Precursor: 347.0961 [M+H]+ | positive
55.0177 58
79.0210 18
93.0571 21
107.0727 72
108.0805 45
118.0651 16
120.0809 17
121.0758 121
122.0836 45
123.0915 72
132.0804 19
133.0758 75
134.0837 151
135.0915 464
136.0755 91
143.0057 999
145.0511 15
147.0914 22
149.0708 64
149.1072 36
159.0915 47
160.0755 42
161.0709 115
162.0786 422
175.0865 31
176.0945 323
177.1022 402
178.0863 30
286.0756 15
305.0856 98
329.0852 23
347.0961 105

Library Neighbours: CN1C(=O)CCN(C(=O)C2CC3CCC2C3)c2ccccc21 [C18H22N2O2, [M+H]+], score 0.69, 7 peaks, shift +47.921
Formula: C18H16ClFN2O2
Fragments: 162.0786 C9H10N2O+, 143.0057 C7H5ClF+, 135.0915 C8H11N2+
Smiles: CN1C(=O)CCc2cc(NC(=O)Cc3c(F)cccc3Cl)ccc21
Name: 2-(2-CHLORO-6-FLUOROPHENYL)-N-(1-METHYL-2-OXO-1,2,3,4-TETRAHYDROQUINOLIN-6-YL)ACETAMIDE
Instrument: Orbitrap ID-X
Collision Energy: NCE 60
